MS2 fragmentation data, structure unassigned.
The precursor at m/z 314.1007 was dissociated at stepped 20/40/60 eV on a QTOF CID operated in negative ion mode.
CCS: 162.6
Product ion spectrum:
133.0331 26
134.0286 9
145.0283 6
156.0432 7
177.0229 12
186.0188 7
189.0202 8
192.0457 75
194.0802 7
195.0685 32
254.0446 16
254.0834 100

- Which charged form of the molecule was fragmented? [M-H]-
- State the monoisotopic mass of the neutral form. 315.1082
- Precursor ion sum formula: C15H15F3NO3-
- If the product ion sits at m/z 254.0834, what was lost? F3H3
- What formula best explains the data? C15H16F3NO3
- Moieties: ester; amide; methoxy; benzene ring; trifluoromethyl
- Assigned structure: FC(F)(F)c1ccccc1C(NC(=O)C1CCC1)C(=O)OC
